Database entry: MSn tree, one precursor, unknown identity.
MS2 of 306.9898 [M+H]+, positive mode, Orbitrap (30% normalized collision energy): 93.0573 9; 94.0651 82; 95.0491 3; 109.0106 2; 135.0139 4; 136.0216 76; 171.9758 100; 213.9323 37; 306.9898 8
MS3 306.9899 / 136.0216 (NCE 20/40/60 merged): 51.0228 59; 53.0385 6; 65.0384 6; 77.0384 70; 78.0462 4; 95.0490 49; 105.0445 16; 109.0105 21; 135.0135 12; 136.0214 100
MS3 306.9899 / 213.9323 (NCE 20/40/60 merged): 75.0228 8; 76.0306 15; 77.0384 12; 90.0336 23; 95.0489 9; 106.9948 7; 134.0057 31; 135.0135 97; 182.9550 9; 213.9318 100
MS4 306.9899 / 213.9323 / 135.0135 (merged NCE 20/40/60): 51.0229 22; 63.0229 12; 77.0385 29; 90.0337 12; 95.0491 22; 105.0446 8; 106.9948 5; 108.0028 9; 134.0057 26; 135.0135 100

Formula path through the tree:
C13H12BrN2S+, minus C6H6BrN gives C7H6NS+
C13H12BrN2S+, minus C6H7N gives C7H5BrNS+, minus Br gives C7H5NS+
- Elemental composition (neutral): C13H11BrN2S
- Annotation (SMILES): S=C(Nc1ccccc1)Nc1ccccc1Br
